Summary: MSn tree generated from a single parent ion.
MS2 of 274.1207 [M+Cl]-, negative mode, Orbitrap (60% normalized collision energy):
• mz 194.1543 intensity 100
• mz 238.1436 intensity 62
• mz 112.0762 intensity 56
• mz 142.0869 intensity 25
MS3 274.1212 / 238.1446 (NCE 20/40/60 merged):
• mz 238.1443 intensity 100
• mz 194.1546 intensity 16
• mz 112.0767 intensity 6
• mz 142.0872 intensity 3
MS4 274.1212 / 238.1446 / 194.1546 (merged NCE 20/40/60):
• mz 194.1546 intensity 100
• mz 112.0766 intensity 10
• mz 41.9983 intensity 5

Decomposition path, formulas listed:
C13H21ClNO3-, minus ClH gives C13H20NO3-, minus CO2 gives C12H20NO-
1. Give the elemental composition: C13H21NO3
2. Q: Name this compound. 4-cyclopentaneamidocyclohexane-1-carboxylic acid
3. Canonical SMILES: O=C(O)C1CCC(NC(=O)C2CCCC2)CC1
